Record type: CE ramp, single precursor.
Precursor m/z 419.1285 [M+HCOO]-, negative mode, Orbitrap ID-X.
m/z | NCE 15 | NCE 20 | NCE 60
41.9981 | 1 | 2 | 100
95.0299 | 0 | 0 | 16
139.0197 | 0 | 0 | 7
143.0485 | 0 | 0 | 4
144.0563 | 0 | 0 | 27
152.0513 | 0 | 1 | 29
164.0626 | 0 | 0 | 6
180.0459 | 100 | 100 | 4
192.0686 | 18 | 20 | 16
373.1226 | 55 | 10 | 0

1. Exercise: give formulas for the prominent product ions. 373.1226 C17H15F2N6O2-; 192.0686 C8H7FN5-; 152.0513 C8H7FNO-; 144.0563 C8H6N3-; 95.0299 C6H4F-; 41.9981 CNO-
2. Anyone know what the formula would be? C17H16F2N6O2
3. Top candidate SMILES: Cc1nnnn1-c1cc(NC(=O)NCC(O)c2ccc(F)cc2)ccc1F
